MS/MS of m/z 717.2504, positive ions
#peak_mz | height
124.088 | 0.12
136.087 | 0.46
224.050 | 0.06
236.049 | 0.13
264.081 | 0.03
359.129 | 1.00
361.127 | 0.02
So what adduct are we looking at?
[2M+H]+
Which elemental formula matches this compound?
C16H18N6O2S
Interpreted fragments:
136.087 C7H10N3+; 124.088 C6H10N3+
Compound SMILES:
Cc1nnc(CNc2ncnc3ccc(S(C)(=O)=O)cc23)n1C1CC1
Instrument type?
Bruker timsTOF Pro 2
CE:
60 eV
CCS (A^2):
237.8
